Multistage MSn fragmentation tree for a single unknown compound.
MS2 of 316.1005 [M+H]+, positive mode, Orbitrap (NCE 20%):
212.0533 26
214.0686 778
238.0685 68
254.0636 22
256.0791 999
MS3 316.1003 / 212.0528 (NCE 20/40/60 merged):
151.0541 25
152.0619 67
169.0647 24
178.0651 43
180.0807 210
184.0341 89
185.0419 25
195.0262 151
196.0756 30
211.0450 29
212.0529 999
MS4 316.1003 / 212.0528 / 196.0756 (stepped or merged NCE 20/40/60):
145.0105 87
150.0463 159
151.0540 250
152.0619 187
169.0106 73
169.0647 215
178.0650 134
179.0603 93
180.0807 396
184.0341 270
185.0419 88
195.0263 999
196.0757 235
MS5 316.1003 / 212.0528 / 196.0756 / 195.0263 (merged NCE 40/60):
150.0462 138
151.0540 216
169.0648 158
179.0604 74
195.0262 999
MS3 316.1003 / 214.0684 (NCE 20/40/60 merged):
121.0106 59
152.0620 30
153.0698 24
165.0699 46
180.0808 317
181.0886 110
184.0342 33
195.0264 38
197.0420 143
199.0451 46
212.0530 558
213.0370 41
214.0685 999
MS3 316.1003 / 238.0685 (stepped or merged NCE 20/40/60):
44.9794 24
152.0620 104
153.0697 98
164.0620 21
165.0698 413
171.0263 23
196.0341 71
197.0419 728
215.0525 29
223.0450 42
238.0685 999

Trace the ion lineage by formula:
C17H18NO3S+, minus C4H8O3 gives C13H10NS+
C17H18NO3S+, minus C4H6O3 gives C13H12NS+
C17H18NO3S+, minus C2H6O3 gives C15H12NS+
Formula: C17H17NO3S
Smiles: CC(=O)Nc1ccc(Sc2ccccc2COC(C)=O)cc1
